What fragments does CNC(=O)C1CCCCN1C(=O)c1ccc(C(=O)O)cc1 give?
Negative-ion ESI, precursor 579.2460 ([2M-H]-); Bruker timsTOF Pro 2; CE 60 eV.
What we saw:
0-5%: 120.045 [C7H6NO-] / 113.035 [C4H5N2O2-] / 110.061 [C6H8NO-] / 77.040 [C6H5-] | 5-30%: 245.129 [C14H17N2O2-] / 188.108 [C12H14NO-] / 186.093 [C12H12NO-] / 134.061 [C8H8NO-] | 30-100%: 289.119 [C15H17N2O4-] / 167.082 [C8H11N2O2-]
CCS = 231.7
